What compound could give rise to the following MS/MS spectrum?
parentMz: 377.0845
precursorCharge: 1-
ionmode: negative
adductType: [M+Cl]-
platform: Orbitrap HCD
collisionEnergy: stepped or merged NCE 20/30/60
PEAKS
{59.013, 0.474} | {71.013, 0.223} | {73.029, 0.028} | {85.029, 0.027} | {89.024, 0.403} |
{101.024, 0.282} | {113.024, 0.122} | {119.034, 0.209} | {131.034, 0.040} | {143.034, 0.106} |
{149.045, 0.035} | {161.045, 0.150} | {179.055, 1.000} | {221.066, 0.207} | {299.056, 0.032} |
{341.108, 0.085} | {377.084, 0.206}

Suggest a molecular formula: C12H22O11
Q: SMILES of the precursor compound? OCC1OC(OCC2OC(O)(CO)C(O)C2O)C(O)C(O)C1O
